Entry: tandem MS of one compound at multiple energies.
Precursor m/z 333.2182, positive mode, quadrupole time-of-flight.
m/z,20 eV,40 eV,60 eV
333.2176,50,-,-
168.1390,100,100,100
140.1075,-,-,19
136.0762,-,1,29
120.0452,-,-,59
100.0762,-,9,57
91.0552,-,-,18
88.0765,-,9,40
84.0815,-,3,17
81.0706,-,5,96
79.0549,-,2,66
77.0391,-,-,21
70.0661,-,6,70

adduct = [M+H]+
fragments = 168.1390 C10H18NO+; 140.1075 C8H14NO+; 136.0762 C8H10NO+; 120.0452 C7H6NO+; 100.0762 C5H10NO+; 91.0552 C7H7+; 88.0765 C4H10NO+; 84.0815 C5H10N+
formula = C19H28N2O3
smiles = CCOc1ccccc1NC(=O)C(C)N1CCOCC2(CCC2)C1
